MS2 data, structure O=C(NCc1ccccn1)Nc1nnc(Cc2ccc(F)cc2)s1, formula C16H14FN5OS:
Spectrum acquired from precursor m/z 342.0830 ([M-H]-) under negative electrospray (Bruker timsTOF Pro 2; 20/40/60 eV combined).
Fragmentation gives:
large (> 30 %):
208.035 [C9H7FN3S-]
medium (5–30 %):
72.987, 342.084 [C16H13FN5OS-]
small (≤ 5 %):
166.013
